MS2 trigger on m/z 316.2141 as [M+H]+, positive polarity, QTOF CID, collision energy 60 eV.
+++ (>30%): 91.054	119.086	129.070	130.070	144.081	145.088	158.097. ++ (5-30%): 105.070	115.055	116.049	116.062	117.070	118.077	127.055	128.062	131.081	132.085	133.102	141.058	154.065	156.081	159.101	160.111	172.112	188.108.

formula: C17H25N5O
fragments: 188.108 C12H14NO+; 158.097 C11H12N+; 145.088 C10H11N+; 144.081 C10H10N+; 129.070 C10H9+; 128.062 C10H8+; 119.086 C9H11+; 91.054 C7H7+
rdbe: 8
smiles: CCCn1nnnc1CN1CCOC(c2ccc(C)cc2C)C1
